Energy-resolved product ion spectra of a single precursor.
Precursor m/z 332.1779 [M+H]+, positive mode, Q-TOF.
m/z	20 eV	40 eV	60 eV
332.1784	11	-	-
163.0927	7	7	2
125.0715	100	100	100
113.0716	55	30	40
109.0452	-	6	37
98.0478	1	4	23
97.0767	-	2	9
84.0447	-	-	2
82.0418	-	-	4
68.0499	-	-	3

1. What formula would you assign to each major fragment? 125.0715 C6H9N2O+; 113.0716 C5H9N2O+; 109.0452 C7H6F+; 98.0478 C4H6N2O+
2. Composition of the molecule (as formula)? C18H22FN3O2
3. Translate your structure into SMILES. COc1nn(C)cc1CNC(=O)C1(c2ccc(F)cc2)CCCC1
